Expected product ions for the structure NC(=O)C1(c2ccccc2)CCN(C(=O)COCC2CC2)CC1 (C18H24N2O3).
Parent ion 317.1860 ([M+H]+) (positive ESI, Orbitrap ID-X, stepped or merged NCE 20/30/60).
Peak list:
Large (above 30% of base peak): 218.118 [C13H16NO2+] 263.139 [C14H19N2O3+] 55.054 [C4H7+]. Medium (5-30%): 143.085 [C11H11+] 272.165 [C17H22NO2+] 128.062 [C10H8+] 88.039 [C3H6NO2+] 317.186 [C18H25N2O3+].
